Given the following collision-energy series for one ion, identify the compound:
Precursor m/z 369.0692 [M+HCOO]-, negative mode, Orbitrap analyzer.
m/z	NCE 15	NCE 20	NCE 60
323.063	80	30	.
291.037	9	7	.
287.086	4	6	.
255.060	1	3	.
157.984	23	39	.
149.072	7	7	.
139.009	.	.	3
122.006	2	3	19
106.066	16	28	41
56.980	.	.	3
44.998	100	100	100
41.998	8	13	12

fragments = 323.063 C15H16ClN2O2S-; 157.984 C6H5ClNS-; 106.066 C7H8N-; 41.998 CNO-
formula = C15H17ClN2O2S
smiles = O=C(NCC(OC)c1ccc(Cl)s1)Nc1ccccc1C
